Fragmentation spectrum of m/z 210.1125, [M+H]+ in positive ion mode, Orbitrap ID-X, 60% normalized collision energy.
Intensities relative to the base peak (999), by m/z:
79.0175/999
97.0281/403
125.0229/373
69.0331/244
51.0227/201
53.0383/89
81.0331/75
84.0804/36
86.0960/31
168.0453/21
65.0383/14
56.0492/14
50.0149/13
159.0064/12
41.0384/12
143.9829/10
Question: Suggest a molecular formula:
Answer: C11H15NO3
Question: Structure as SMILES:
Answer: N1(Cc2ccc(C(=O)O)o2)CCCCC1
